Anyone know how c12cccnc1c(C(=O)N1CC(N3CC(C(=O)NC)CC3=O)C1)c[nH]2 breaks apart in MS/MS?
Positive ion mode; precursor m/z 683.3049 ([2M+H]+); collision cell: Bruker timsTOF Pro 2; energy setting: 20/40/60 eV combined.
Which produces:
intense (>30%)	342.156
moderate (5-30%)	145.040, 198.124, 181.098, 199.107
faint (<5%)	180.114, 126.055
Ion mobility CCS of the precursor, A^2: 247.3
